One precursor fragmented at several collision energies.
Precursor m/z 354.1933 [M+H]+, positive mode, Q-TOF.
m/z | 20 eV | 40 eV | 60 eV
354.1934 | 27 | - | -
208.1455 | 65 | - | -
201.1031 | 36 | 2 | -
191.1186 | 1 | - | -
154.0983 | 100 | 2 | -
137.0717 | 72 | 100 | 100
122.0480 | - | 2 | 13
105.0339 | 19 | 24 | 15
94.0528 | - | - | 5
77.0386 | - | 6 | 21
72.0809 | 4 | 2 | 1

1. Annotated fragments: 105.0339 C7H5O+; 77.0386 C6H5+
2. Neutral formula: C19H23N5O2
3. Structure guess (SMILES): CCC(C)(NC(=O)c1ccccc1)c1noc(-c2cc(C(C)C)[nH]n2)n1
